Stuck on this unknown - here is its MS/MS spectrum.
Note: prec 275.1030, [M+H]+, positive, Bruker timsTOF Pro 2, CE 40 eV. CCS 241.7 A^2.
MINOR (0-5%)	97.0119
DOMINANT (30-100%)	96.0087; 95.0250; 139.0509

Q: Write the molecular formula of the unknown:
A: C14H14N2O4
Q: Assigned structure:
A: O=C(c1cocn1)N1CCOc2ccccc2C1CO
Q: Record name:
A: [4-(1,3-oxazole-4-carbonyl)-2,3,4,5-tetrahydro-1,4-benzoxazepin-5-yl]methanol
